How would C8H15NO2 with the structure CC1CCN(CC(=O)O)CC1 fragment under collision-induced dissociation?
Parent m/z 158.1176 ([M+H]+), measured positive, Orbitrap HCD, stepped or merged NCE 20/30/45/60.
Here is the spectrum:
'158.118': 100 (C8H16NO2+) / '112.112': 73 (C7H14N+) /
'70.065': 30 (C4H8N+) / '80.024': 21 /
'69.070': 15 (C5H9+) / '44.049': 13 (C2H6N+) /
'55.054': 6 (C4H7+) / '42.034': 5 (C2H4N+) /
'86.003': 4 / '65.001': 4 /
'107.000': 3
